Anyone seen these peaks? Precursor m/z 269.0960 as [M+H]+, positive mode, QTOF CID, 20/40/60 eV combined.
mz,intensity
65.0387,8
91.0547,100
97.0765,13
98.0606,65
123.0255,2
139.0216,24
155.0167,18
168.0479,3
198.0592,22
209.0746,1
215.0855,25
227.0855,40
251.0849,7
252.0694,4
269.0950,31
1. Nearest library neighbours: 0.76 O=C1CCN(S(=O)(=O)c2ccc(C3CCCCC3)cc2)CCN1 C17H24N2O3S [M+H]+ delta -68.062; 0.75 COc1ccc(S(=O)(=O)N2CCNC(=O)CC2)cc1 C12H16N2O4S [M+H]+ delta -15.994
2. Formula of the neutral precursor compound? C12H16N2O3S
3. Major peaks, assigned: 227.0855 C10H15N2O2S+; 215.0855 C9H15N2O2S+; 139.0216 C7H7OS+; 98.0606 C5H8NO+; 91.0547 C7H7+
4. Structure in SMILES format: Cc1ccc(S(=O)(=O)N2CCNC(=O)CC2)cc1
